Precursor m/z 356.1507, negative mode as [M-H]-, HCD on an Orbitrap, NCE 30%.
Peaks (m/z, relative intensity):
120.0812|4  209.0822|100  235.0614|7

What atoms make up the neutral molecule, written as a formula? C21H19N5O. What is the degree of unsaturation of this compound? 15. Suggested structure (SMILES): Cc1ccc(NC(=O)Nc2c(-c3ccncc3)nc3ccccn23)cc1C. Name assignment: 1-(3,4-DIMETHYLPHENYL)-3-[2-(PYRIDIN-4-YL)IMIDAZO[1,2-A]PYRIDIN-3-YL]UREA.
